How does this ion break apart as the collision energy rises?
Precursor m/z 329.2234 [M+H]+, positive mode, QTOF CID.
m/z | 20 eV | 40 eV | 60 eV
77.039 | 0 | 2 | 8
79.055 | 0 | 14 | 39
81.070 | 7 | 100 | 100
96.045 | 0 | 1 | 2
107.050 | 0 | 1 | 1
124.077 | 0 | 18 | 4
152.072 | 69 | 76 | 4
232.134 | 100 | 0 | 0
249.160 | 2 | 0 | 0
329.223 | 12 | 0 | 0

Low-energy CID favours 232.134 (C14H18NO2+), whereas high-energy CID favours 81.070 (C6H9+).
Which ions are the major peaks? 232.134 C14H18NO2+, 152.072 C8H10NO2+, 124.077 C7H10NO+, 81.070 C6H9+, 79.055 C6H7+
Assigned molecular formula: C20H28N2O2
Assigned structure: O=C(NC1C=CCCC1)C1CC=CCC1C(=O)NC1C=CCCC1
